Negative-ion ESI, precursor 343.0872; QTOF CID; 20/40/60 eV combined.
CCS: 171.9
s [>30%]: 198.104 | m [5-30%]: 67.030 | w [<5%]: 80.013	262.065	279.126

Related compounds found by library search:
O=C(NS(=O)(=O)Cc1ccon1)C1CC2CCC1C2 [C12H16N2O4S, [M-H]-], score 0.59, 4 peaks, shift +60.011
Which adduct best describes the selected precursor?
[M-H]-
Which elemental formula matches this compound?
C16H16N4O3S
Notes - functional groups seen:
aniline nitrogen; sulfonamide; benzene ring; imidazole
Q: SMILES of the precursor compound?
O=S(=O)(Cc1ccon1)N1CC(n2ccnc2)Cc2ccccc21
